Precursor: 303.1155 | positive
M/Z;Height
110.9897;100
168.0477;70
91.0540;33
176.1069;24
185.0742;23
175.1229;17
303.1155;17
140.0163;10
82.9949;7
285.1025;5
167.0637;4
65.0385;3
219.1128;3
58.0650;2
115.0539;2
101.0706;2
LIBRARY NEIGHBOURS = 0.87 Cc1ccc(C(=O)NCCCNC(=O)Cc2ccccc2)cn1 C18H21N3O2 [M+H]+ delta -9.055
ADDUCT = [M+H]+
FORMULA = C16H18N2O2S
FRAGMENTS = 185.0742 C8H13N2OS+; 176.1069 C11H14NO+; 175.1229 C11H15N2+; 168.0477 C8H10NOS+; 140.0163 C6H6NOS+; 110.9897 C5H3OS+; 91.0540 C7H7+; 82.9949 C4H3S+
DIAGNOSTIC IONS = 91.0540 = benzyl/tropylium
SMILES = c1ccsc1C(=O)NCCCNC(=O)Cc1ccccc1
INSTRUMENT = Orbitrap ID-X, MSn scans merged into one pseudo-MS2
COLLISION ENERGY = stepped or merged NCE 20/30/40/60
